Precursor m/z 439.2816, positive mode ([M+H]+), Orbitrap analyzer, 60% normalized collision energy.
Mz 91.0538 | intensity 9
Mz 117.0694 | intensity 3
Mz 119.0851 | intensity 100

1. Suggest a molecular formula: C24H34N6O2
2. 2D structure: Cc1ccc(C)c(CN2CCN(c3nc4c(c(=O)[nH]c(=O)n4C)n3CCC(C)C)CC2)c1
